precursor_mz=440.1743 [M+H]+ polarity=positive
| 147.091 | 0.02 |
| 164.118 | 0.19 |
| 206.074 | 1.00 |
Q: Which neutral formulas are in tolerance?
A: C25H21F4N3 (-0.3 ppm), C22H25N5O3S (-1.8 ppm), C18H27F2NO9 (+3.7 ppm); 89 CHNOPSFCl formulas within 5 ppm
Q: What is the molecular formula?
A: C22H25N5O3S
Q: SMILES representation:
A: CCOC(=O)c1[nH]c2ccc(OC)cc2c1NC(=S)N1CCN(c2ccccn2)CC1
Q: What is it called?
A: ETHYL 5-METHOXY-3-{[4-(PYRIDIN-2-YL)PIPERAZINE-1-CARBOTHIOYL]AMINO}-1H-INDOLE-2-CARBOXYLATE
Q: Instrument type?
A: Orbitrap ID-X
Q: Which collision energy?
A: 20% (normalized)
